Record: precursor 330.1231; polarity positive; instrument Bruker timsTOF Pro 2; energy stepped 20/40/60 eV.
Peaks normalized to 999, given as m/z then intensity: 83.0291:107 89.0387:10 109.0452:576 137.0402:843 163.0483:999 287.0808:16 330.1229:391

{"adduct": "[M+H]+", "precursor_ion": "C15H16F4N3O+", "fragments": "163.0483 C6H6F3N2+, 137.0402 C8H6FO+, 109.0452 C7H6F+", "formula": "C15H15F4N3O", "rdbe": "8", "smiles": "Cc1ccc(C(=O)N(C)Cc2nccn2CC(F)(F)F)cc1F"}
